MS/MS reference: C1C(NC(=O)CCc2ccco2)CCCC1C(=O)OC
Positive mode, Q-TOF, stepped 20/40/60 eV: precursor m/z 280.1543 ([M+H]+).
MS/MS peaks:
weak [≤ 5 %]	83.085, 95.049, 140.071, 140.107, 141.091, 248.129
medium [5–30 %]	79.054, 81.070, 109.065, 158.118, 280.155
strong [> 30 %]	81.033, 126.092
